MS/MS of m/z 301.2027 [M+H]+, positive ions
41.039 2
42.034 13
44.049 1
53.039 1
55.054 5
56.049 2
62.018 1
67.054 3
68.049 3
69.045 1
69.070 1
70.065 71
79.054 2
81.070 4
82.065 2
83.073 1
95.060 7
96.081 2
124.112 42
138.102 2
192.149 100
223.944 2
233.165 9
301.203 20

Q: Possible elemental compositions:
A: C9H26ClFN8 (+0.4 ppm), C17H24N4O (+1.4 ppm), C15H29N2O2P (-4.1 ppm), C16H29ClN2O (-4.7 ppm); 6 CHNOPSFCl formulas within 5 ppm
Q: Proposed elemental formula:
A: C17H24N4O
Q: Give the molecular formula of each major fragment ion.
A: 233.165 C14H21N2O+, 192.149 C11H18N3+, 124.112 C8H14N+, 70.065 C4H8N+, 42.034 C2H4N+
Q: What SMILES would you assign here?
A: Cc1cccc(OCC2CCCN(CCn3cccn3)C2)n1
Q: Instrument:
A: Orbitrap ID-X, MSn scans merged into one pseudo-MS2
Q: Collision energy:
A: NCE 20/30/40/60 merged
